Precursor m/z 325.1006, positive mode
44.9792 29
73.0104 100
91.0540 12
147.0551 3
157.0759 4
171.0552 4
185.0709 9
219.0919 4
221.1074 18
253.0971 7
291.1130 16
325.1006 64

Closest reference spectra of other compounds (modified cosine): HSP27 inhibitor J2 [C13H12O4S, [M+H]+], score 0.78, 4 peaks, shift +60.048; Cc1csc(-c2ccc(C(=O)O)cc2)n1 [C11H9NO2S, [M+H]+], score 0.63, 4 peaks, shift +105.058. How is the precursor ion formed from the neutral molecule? [M+H]+. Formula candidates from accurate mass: C18H16N2O2S (+0.2 ppm), C10H18ClFN6OS (-0.7 ppm), C12H22Cl2N4S (-2.8 ppm), C13H11F3N6O (-4.1 ppm), C13H16F4N2OS (+4.2 ppm); 38 CHNOPSFCl formulas within 5 ppm. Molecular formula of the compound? C18H16N2O2S. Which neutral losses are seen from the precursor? H2S (hydrogen sulfide) to 291.1130. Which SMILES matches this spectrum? O=C(Cn1c(=O)n(CC2CS2)c2ccccc21)c1ccccc1. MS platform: Orbitrap ID-X, MSn scans merged into one pseudo-MS2. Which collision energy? NCE 20/30/40/60 merged.
